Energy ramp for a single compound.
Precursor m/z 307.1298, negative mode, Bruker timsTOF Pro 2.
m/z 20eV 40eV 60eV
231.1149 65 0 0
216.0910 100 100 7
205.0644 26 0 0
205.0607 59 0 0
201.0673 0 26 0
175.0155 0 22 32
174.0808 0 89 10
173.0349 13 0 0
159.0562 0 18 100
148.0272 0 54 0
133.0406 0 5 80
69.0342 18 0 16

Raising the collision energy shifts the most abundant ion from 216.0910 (C12H12N2O2-) to 159.0562 (C9H7N2O-).
- How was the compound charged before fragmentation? [M-H]-
- Assign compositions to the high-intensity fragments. 231.1149 C13H15N2O2-; 216.0910 C12H12N2O2-; 205.0607 C10H9N2O3-; 201.0673 C11H9N2O2-; 174.0808 C10H10N2O-; 173.0349 C9H5N2O2-; 159.0562 C9H7N2O-; 133.0406 C7H5N2O-
- What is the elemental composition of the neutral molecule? C15H20N2O5
- Structure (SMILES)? CCC(C(=O)Nc1ccc(OC)c(NC(C)=O)c1)C(=O)OC
